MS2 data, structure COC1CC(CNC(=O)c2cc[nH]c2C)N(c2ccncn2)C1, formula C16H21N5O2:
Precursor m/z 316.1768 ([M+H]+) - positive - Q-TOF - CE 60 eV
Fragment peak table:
Peak m/z,Relative
108.045,999
120.056,188
80.050,128
160.087,88
137.059,78
82.066,51
134.072,45
192.114,44
96.056,44
80.038,41
121.063,39
110.048,33
Ion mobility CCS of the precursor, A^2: 179.4
